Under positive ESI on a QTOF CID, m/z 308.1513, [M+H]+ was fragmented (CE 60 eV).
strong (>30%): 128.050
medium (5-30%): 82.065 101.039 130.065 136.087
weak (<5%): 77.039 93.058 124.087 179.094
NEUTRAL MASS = 307.1433
FORMULA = C17H17N5O
SMILES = n1nc(CNC(=O)c2nccc3ccccc23)n2c1CCCC2
